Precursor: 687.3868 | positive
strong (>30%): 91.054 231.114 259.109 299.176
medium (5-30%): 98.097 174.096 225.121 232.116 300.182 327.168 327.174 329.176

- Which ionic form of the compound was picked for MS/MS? [2M+H]+
- What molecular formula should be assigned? C19H25N3O3
- Assigned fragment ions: 299.176 C18H23N2O2+; 231.114 C13H15N2O2+; 91.054 C7H7+
- Compound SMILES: NC(=O)CN(C(=O)C1CC(=O)N(Cc2ccccc2)C1)C1CCCC1
- Instrument: Bruker timsTOF Pro 2
- Collision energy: 60 eV
- CCS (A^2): 260.2
